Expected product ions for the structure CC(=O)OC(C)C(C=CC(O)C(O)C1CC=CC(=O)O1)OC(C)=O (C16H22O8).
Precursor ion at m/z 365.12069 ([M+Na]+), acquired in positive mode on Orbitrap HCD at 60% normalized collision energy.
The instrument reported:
43.01768	20
67.05396	92
69.03325	18
79.05395	30
81.03309	33
83.04894	33
91.05405	22
95.04893	100
97.02812	33
97.06462	43
105.06957	16
109.06447	21
117.06971	41
133.06464	17
145.06448	19
